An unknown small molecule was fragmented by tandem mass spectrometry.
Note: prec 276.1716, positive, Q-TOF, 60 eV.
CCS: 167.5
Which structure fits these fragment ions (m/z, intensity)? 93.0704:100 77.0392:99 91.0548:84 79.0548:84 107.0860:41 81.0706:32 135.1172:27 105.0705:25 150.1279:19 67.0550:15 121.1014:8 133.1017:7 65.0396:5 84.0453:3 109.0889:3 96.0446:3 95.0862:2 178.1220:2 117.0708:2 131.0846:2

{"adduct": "[M+H]+", "neutral_mass": "275.1634", "precursor_ion": "C15H22N3O2+", "fragments": "150.1279 C10H16N+, 135.1172 C10H15+, 121.1014 C9H13+, 107.0860 C8H11+, 105.0705 C8H9+, 93.0704 C7H9+, 81.0706 C6H9+, 79.0548 C6H7+", "formula": "C15H21N3O2", "rdbe": "7", "smiles": "Cc1nocc1NC(=O)N1CC2CC3CC(C2)CC1C3"}
